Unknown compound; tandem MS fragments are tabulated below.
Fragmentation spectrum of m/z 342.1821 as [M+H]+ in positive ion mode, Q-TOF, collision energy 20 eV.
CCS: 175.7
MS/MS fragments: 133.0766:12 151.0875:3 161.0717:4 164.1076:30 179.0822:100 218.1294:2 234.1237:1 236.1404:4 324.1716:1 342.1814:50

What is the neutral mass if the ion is [M+H]+? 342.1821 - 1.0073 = 341.1748 Da.
Candidates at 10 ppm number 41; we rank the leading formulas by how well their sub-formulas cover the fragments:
C19H23N3O3 +2.6 ppm, 100%
C14H24ClN7O +5.1 ppm, 100%
C13H24N7O2P +5.6 ppm, 100%
Equal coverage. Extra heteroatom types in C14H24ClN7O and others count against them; C19H23N3O3 stands (+2.6 ppm, RDBE 10).
Going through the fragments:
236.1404 C12H18N3O2+, loss of C7H6O
179.0822 C9H11N2O2+, loss of C10H13NO
164.1076 C10H14NO+, loss of C9H10N2O2
161.0717 C9H9N2O+, loss of C10H15NO2
133.0766 C8H9N2+, loss of C11H15NO3
The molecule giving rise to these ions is CC1CN(C(=O)c2c[nH]nc2C2CCOCC2)Cc2ccccc2O1 (C19H23N3O3).
